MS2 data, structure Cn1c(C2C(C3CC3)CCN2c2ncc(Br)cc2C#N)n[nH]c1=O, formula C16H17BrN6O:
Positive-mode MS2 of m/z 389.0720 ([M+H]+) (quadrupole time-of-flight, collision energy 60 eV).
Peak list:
77.039 17
91.055 16
155.945 19
169.065 23
180.940 19
182.956 23
209.966 48
221.966 91
232.971 18
233.967 20
247.982 100
